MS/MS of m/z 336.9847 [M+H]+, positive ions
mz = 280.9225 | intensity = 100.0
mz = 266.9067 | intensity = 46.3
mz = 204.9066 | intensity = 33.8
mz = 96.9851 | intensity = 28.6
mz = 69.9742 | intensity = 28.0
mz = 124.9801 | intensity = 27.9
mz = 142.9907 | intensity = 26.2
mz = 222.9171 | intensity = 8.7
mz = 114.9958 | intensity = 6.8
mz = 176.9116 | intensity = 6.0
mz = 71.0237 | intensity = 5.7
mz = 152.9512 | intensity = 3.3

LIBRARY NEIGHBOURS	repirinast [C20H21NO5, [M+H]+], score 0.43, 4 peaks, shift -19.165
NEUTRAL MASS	335.9779
FORMULA	C10H13BrN2O4S
FRAGMENTS	280.9225 C6H6BrN2O4S+, 266.9067 C5H4BrN2O4S+, 204.9066 C4H2BrN2OS+
NEUTRAL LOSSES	C4H8 (butene) to 280.9225
CLASS	Organoheterocyclic compounds > Azoles > Thiazoles
SMILES	COC(=O)c1nc(NC(=O)OC(C)(C)C)sc1Br
INSTRUMENT	Orbitrap ID-X
COLLISION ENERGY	stepped or merged NCE 15/20/60
